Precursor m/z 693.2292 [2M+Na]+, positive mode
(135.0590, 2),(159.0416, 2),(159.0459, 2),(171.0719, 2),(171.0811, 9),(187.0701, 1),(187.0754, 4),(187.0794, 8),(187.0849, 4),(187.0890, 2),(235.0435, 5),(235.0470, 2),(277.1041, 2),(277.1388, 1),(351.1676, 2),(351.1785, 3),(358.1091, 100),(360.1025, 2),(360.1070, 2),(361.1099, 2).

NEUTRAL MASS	335.1191
FORMULA	C17H21NO4S
PRECURSOR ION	C34H42N2NaO8S2+
SMILES	CCOc1ccc(S(=O)(=O)NCC2CCCO2)c2ccccc12
INSTRUMENT	Bruker timsTOF Pro 2
COLLISION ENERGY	60 eV
CCS	269.8
